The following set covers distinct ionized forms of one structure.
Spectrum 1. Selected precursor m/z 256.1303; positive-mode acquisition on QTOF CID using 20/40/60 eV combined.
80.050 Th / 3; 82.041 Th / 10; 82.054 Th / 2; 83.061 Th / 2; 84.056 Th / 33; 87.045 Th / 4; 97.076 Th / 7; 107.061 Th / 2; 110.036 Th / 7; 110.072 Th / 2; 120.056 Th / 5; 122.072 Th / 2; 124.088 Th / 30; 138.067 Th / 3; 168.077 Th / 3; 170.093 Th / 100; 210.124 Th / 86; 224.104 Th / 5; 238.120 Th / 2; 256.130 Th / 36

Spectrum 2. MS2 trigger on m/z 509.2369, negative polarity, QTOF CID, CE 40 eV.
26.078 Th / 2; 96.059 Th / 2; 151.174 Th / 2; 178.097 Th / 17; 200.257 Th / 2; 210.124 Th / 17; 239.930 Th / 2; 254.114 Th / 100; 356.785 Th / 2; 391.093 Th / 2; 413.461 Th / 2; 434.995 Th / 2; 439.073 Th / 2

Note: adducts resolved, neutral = 255.1230 from 256.1303 as [M+H]+, 255.1221 from 509.2369 as [2M-H]-.
{"formula": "C11H17N3O4", "fragments": "from the [2M-H]- precursor, 254.114 C11H16N3O4-, 210.124 C10H16N3O2-, 178.097 C9H12N3O-", "smiles": "COCCC(=O)Nc1cnn(C(C)(C)C(=O)O)c1"}
